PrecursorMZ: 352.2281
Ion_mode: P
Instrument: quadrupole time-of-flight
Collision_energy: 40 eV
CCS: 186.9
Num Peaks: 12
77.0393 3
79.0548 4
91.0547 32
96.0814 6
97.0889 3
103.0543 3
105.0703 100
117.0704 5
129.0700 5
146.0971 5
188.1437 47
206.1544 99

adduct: [M+H]+
precursor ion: C23H30NO2+
diagnostic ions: 91.0547 = benzyl/tropylium, 77.0393 = phenyl
formula: C23H29NO2
rdbe: 10
groups: amide, alcohol, benzene ring, piperidine
smiles: CC(CC(=O)N1CCC(CO)(Cc2ccccc2)CC1)c1ccccc1
